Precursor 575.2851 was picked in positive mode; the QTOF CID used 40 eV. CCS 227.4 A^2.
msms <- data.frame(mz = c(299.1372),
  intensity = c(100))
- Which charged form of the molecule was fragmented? [2M+Na]+
- What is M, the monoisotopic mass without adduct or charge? 276.1474
- Formula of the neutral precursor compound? C15H20N2O3
